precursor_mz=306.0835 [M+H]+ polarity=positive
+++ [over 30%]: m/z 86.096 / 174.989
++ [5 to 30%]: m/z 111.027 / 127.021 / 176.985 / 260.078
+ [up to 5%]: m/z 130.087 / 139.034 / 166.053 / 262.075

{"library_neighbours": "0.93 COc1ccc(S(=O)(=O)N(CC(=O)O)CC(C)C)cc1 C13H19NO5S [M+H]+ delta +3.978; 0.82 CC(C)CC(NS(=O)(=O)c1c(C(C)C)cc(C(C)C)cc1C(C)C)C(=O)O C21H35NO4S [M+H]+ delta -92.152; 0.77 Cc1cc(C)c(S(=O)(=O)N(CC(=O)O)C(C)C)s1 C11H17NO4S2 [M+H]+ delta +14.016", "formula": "C12H19NO4S2", "fragments": "260.078 C11H18NO2S2+, 174.989 C6H7O2S2+, 111.027 C6H7S+, 86.096 C5H12N+", "smiles": "Cc1cc(S(=O)(=O)N(CC(=O)O)CC(C)C)c(C)s1", "instrument": "Bruker timsTOF Pro 2", "collision_energy": "20 eV", "ccs": "159.7"}
